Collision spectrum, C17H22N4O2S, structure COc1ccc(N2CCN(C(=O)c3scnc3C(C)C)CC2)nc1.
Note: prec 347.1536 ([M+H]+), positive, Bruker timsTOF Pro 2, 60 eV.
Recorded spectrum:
high (30-100%) | 99.027 126.038 [C6H8NS+] 154.033 [C7H8NOS+]
mid (5-30%) | 97.011 [C5H5S+] 98.007 109.011 [C6H5S+] 112.023 [C5H6NS+] 126.001 127.022 136.022 [C7H6NS+]
low (0-5%) | 84.004 124.022 [C6H6NS+]
Ion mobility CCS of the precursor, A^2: 177.9
